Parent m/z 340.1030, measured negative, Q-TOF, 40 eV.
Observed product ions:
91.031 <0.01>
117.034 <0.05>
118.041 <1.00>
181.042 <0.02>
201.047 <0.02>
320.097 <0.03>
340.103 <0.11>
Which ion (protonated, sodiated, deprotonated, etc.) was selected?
[M-H]-
Formula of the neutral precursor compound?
C14H14F3N5O2
Annotate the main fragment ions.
320.097 C14H12F2N5O2-; 118.041 C6H4N3-
Translate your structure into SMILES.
O=C(NC1CCCN(CC(F)(F)F)C1=O)c1ccc2nc[nH]c2n1
